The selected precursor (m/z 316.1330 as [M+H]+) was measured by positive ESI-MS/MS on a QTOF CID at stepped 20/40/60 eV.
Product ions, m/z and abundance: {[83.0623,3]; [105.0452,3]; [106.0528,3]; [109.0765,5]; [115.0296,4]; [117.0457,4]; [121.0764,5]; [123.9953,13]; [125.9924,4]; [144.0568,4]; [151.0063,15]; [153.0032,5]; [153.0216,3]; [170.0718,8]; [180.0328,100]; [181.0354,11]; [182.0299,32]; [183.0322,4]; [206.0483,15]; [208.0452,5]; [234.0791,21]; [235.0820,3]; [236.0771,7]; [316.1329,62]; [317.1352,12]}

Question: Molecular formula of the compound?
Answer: C16H18ClN5
Question: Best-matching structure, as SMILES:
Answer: Cc1nc(N2CCC(c3cnn(C)c3)CC2)c(Cl)cc1C#N
Question: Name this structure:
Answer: 5-chloro-2-methyl-6-[4-(1-methyl-1H-pyrazol-4-yl)piperidin-1-yl]pyridine-3-carbonitrile
